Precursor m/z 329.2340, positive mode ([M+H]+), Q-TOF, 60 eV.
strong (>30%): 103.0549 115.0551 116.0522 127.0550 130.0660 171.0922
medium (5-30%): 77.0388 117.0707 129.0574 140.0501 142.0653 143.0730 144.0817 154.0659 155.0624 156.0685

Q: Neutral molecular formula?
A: C19H28N4O
Q: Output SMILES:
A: c1(-c2ccccc2)nn(C)cc1CN1CCN(C(CC)CO)CC1
